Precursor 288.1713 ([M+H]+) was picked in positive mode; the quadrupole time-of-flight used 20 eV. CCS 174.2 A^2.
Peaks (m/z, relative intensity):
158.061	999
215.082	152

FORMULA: C16H21N3O2
SMILES: Cc1[nH]c2ccccc2c1C(=O)NCC(=O)NC(C)(C)C
